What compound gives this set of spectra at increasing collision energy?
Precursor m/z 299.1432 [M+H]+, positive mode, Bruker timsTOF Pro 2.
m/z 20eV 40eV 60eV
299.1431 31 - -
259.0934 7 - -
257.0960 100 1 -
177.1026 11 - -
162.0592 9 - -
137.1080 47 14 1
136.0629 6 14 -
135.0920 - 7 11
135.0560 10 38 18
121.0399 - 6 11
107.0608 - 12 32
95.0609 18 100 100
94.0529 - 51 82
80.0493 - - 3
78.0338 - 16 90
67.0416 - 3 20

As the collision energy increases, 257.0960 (C11H17N2O3S+) gives way to 95.0609 (C5H7N2+) as the dominant ion.
Identify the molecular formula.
C14H22N2O3S
Best-matching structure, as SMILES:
CC(C)CS(=O)(=O)CC(=O)n1ccccc1=NC(C)C
